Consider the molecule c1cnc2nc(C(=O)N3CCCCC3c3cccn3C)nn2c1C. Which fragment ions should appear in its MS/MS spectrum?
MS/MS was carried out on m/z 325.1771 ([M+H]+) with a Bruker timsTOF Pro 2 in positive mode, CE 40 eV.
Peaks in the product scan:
148.1126 (100, C10H14N+), 161.0464 (95, C7H5N4O+), 94.0662 (22, C6H8N+), 120.0819 (11, C8H10N+), 244.1202 (11, C12H14N5O+), 117.0706 (8, C9H9+), 110.0611 (8, C6H8NO+), 146.0972 (8, C10H12N+), 133.0892 (8, C9H11N+), 81.0711 (5), 107.0737 (5, C7H9N+), 135.0672 (4, C6H7N4+), 132.0814 (4, C9H10N+), 190.0732 (4, C8H8N5O+), 179.0574 (4), 91.0551 (4, C7H7+)
Ion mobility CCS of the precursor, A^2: 251.0
